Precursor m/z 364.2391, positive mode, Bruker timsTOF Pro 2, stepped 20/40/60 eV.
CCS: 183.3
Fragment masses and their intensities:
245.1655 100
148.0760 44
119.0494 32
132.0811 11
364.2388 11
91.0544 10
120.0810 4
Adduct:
[M+H]+
Q: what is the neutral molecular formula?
C23H29N3O
Can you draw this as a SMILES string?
CNC(=O)c1cccc(CN2CCC(CN3CCc4ccccc43)CC2)c1
